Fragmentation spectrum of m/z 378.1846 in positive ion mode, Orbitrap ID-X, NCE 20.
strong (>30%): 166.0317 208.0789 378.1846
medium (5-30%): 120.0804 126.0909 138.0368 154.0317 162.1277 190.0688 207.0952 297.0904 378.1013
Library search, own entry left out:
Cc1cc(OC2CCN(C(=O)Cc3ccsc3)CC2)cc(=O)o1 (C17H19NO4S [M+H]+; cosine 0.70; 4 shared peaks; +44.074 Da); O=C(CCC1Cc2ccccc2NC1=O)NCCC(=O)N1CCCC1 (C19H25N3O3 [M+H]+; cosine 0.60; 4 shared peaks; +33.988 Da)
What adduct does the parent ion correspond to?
[M+H]+
Calculate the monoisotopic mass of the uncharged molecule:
377.1773
What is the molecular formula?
C19H27N3O3S
Identify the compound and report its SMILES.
S1(=O)(=O)C(C(=O)N2CCCCCC2)=NN(CCCC)c2cc(C)ccc21
Name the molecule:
1-AZEPANYL(1-BUTYL-7-METHYL-4,4-DIOXIDO-1H-4,1,2-BENZOTHIADIAZIN-3-YL)METHANONE
